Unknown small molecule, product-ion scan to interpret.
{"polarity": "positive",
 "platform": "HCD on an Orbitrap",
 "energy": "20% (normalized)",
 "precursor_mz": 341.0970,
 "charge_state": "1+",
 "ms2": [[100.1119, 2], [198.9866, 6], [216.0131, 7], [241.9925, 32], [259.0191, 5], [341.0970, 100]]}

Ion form [M+H]+; neutral M computed as 341.0970 - 1.0073 = 340.0897.
Elemental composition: C14H21BrN4O, -0.4 ppm, RDBE 6.
Main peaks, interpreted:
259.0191 C8H12BrN4O+, loss of C6H10
241.9925 C8H9BrN3O+, loss of C6H13N
216.0131 C7H11BrN3+, loss of C7H11NO
198.9866 C7H8BrN2+, loss of C7H14N2O
Fragment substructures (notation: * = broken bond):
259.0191 *NC(=O)N1CC(Cn2cc(Br)cn2)C1
241.9925 *C(=O)N1CC(Cn2cc(Br)cn2)C1
216.0131 *N1CC(Cn2cc(Br)cn2)C1
198.9866 *CC(C*)Cn1cc(Br)cn1
Our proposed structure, O=C(NC1CCCCC1)N1CC(Cn2cc(Br)cn2)C1, matches the formula C14H21BrN4O.
